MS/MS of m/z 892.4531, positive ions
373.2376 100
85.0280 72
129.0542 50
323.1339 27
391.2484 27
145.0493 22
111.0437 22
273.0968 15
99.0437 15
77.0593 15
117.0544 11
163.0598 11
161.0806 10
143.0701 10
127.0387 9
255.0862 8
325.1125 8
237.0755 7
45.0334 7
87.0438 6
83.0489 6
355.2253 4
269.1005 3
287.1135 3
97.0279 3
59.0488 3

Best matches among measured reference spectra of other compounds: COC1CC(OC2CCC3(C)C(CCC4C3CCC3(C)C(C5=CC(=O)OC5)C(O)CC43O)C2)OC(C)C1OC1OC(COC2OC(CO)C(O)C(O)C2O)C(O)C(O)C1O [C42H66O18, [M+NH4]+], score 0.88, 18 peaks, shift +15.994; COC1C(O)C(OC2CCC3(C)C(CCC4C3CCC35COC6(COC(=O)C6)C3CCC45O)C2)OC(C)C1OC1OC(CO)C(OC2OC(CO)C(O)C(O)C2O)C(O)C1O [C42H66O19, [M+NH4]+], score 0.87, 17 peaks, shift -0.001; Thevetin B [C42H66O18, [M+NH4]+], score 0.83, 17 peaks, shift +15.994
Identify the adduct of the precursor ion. [M+NH4]+
Molecular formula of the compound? C42H66O19
What's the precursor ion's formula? C42H70NO19+
Major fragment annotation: 391.2484 C23H35O5+, 373.2376 C23H33O4+, 145.0493 C6H9O4+, 129.0542 C6H9O3+, 117.0544 C5H9O3+, 99.0437 C5H7O2+, 85.0280 C4H5O2+, 77.0593 C3H9O2+
What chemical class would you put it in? Carbohydrates and carbohydrate conjugates
Suggested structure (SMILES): COC1C(O)C(OC2CCC3(C)C(CCC45CCC6C7(COC(=O)C7)OC4(O)C6(C)CCC35)C2)OC(C)C1OC1OC(CO)C(OC2OC(CO)C(O)C(O)C2O)C(O)C1O
Instrument: Orbitrap ID-X
CE: NCE 20%
